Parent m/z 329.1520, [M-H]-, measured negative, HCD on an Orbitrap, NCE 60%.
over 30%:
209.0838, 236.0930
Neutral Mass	330.1593
Formula	C19H18N6
Fragments	236.0930 C13H10N5-, 209.0838 C12H9N4-
Smiles	n1ccccc1CNc1ncnc2c1cnn2-c1ccc(C)c(C)c1
Name	1-(3,4-dimethylphenyl)-N-(pyridin-2-ylmethyl)-1H-pyrazolo[3,4-d]pyrimidin-4-amine
